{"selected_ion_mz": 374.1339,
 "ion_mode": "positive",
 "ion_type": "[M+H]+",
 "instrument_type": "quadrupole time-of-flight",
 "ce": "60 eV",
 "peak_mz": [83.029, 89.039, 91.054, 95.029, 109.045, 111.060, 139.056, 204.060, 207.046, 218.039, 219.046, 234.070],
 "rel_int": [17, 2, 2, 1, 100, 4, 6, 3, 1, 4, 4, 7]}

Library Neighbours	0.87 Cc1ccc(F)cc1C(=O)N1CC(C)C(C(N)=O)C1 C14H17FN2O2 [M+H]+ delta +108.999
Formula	C19H20FN3O2S
Precursor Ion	C19H21FN3O2S+
Diagnostic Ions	109.045 = fluorobenzyl; 91.054 = benzyl/tropylium
Smiles	CCn1c(SCc2cc(F)ccc2OC)nnc1-c1ccccc1OC
Name	4-ethyl-3-{[(5-fluoro-2-methoxyphenyl)methyl]sulfanyl}-5-(2-methoxyphenyl)-4H-1,2,4-triazole
